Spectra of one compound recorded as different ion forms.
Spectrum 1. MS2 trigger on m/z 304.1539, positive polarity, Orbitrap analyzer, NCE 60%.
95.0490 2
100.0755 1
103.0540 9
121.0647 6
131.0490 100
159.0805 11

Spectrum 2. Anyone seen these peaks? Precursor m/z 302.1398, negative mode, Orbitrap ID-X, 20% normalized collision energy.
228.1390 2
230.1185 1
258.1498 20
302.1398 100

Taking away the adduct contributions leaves 303.1466 from 304.1539 as [M+H]+, 303.1471 from 302.1398 as [M-H]-.
1. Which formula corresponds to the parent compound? C17H21NO4
2. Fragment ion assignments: from the [M-H]- precursor, 258.1498 C16H20NO2-
3. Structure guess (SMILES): O=C(NC1(C(=O)O)CCOCC1)c1ccc(C2CCC2)cc1
